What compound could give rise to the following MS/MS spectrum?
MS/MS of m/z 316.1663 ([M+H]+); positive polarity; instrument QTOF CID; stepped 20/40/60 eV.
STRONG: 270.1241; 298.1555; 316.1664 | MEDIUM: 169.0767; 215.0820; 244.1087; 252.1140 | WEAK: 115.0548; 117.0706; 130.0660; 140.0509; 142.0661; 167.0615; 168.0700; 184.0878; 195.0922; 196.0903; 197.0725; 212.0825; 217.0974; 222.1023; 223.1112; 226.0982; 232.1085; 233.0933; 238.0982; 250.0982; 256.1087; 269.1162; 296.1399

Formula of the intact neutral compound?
C17H21N3O3
SMILES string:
OCc1ccc(-c2cnc(N3CCCC(O)C3)nc2)cc1CO
Molecule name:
1-{5-[3,4-bis(hydroxymethyl)phenyl]pyrimidin-2-yl}piperidin-3-ol
